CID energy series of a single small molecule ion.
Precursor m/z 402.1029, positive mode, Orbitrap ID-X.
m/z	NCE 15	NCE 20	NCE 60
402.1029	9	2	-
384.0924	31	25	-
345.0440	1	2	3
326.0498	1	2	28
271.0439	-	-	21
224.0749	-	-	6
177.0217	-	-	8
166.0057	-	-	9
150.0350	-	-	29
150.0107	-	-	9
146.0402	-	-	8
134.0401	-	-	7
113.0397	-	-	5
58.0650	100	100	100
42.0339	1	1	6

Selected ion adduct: [M+H]+. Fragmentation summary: 384.0924 C20H16ClFN3O2+; 326.0498 C17H10ClFN3O+; 271.0439 C15H9ClFN2+; 58.0650 C3H8N+. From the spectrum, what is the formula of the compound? C20H17ClFN3O3. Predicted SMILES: CC(CO)NC(=O)c1cc(-c2ccc(Cl)cc2)nn(-c2cccc(F)c2)c1=O.
